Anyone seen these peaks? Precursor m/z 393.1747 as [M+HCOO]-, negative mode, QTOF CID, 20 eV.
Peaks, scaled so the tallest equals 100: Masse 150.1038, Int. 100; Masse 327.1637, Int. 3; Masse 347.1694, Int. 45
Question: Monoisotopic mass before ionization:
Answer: 348.1762
Question: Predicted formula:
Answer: C18H22F2N4O
Question: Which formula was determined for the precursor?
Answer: C19H23F2N4O3-
Question: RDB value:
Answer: 9
Question: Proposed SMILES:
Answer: CC(CNC(=O)N1CCC(c2c[nH]cn2)CC1)c1ccc(F)cc1F
Question: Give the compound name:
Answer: N-[2-(2,4-difluorophenyl)propyl]-4-(1H-imidazol-4-yl)piperidine-1-carboxamide
